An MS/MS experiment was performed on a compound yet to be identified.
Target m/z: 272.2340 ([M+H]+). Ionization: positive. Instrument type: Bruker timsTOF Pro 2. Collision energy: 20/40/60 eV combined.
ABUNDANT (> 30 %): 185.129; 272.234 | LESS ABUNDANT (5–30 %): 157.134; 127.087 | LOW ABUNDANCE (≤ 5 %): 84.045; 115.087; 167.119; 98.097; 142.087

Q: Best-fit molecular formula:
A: C14H29N3O2
Q: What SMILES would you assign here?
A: CCN(CCNC(=O)N1CC(C)OC(C)C1)C(C)C
Q: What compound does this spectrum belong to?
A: N-{2-[ethyl(propan-2-yl)amino]ethyl}-2,6-dimethylmorpholine-4-carboxamide
